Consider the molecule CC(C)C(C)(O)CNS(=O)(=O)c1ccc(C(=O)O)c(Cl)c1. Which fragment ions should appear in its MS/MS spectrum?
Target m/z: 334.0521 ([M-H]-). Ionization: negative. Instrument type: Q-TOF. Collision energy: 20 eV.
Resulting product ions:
174.963, 7% C6H4ClO2S- / 189.973, 27% C6H5ClNO2S- / 254.086, 22% C12H16NO3S- / 290.062, 100% C12H17ClNO3S-
